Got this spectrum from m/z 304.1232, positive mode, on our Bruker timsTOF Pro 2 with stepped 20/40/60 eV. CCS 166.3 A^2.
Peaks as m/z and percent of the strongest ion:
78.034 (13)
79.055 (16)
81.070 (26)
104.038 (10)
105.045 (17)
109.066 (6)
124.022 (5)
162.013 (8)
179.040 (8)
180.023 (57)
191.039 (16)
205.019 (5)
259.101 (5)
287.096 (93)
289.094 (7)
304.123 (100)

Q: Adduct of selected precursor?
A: [M+H]+
Q: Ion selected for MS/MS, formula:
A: C14H18N5OS+
Q: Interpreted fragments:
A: 287.096 C14H15N4OS+, 191.039 C8H7N4S+, 180.023 C7H6N3OS+, 105.045 C6H5N2+, 81.070 C6H9+
Q: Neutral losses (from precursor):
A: H3N (ammonia) to 287.096
Q: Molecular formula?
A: C14H17N5OS
Q: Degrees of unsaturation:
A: 9
Q: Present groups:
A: amide; aniline nitrogen; pyridine; piperidine
Q: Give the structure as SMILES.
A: CC1CCC(C(N)=O)CN1c1nnc(-c2ccccn2)s1
